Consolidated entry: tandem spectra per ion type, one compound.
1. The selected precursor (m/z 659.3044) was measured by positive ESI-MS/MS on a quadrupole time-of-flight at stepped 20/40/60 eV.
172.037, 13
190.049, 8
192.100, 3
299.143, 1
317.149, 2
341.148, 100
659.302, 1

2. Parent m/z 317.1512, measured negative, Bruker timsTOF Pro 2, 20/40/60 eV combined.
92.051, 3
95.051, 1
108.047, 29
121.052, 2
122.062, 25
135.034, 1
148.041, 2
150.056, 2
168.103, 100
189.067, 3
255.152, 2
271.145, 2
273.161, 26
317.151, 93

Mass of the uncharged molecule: 318.1576 from 659.3044 as [2M+Na]+; 318.1585 from 317.1512 as [M-H]-.
Formula: C17H22N2O4
Fragments: from the [M-H]- precursor, 273.161 C16H21N2O2-, 168.103 C9H14NO2-, 122.062 C7H8NO-, 108.047 C6H6NO-, 92.051 C6H6N-
Smiles: C(=O)(Cn1ccc(C)cc1=O)N1C(C(=O)O)CC2CCCCC21
Name: 1-[2-(4-methyl-2-oxo-1,2-dihydropyridin-1-yl)acetyl]-octahydro-1H-indole-2-carboxylic acid
